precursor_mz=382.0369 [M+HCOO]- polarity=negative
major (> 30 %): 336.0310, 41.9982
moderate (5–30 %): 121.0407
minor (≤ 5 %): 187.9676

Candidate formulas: C15H13Cl2N3O2 (+0.6 ppm), C9H18F2NO4PS2 (+1.2 ppm), C13H11F4NO3S (-2.6 ppm); 49 CHNOPSFCl formulas within 5 ppm
Give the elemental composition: C15H13Cl2N3O2
Write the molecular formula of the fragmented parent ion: C16H14Cl2N3O4-
IHD? 10
Best-matching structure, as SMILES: O=C(NCCNC(=O)c1ccc(Cl)c(Cl)c1)c1ccncc1
MS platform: Orbitrap ID-X
Which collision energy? merged NCE 15/20/60
